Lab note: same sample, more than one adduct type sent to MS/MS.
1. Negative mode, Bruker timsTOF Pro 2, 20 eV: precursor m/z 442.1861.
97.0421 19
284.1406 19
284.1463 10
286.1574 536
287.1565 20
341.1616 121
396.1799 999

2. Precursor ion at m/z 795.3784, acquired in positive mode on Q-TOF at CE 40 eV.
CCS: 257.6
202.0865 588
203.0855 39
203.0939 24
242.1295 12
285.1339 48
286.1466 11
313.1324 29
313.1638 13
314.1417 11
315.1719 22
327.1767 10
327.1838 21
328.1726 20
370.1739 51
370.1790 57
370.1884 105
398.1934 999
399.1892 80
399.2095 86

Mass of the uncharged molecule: 397.1879 from 442.1861 as [M+HCOO]-; 397.1856 from 795.3784 as [2M+H]+.
What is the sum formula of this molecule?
C19H23N7O3
Fragmentation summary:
from the [M+HCOO]- precursor, 396.1799 C19H22N7O3-, 286.1574 C16H20N3O2-
Annotation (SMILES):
O=C(Cn1cnnn1)N1CCN(C(=O)c2ccc(CN3CCCC3=O)cc2)CC1
So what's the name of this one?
1-[(4-{4-[2-(1H-1,2,3,4-tetrazol-1-yl)acetyl]piperazine-1-carbonyl}phenyl)methyl]pyrrolidin-2-one
